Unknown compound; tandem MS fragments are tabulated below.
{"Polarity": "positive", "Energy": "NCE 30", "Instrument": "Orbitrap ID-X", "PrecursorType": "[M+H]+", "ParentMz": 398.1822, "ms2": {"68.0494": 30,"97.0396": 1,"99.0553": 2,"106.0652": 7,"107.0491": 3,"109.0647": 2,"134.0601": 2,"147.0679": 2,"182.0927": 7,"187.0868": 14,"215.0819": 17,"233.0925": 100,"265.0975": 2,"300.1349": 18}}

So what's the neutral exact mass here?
397.1750
What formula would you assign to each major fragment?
300.1349 C16H18N3O3+, 215.0819 C12H11N2O2+, 187.0868 C11H11N2O+, 182.0927 C8H12N3O2+, 106.0652 C7H8N+, 68.0494 C4H6N+
The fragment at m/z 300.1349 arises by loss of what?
C4H6N2O
What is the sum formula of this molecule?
C20H23N5O4
Rings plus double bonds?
12
Which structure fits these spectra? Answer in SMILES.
C1C(O)CC(c2nnc(CC)o2)N1C(=O)C1=NN(c2cccc(C)c2)C(=O)CC1
